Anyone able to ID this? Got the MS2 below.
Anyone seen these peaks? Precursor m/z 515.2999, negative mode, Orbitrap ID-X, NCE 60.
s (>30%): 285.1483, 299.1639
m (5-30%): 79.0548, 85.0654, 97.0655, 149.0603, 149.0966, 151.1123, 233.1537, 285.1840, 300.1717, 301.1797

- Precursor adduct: [M-H]-
- Proposed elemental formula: C30H44O7
- Assign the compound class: Prenol lipids / Triterpenoids
- Putative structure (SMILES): CC(CC(=O)CC(C)C1CC(O)C2(C)C3=C(C(=O)CC12C)C1(C)CCC(=O)C(C)(C)C1CC3O)C(=O)O
- Which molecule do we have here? Ganoderic acid A
- Reported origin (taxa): Ganoderma lucidum, Ganoderma sinense
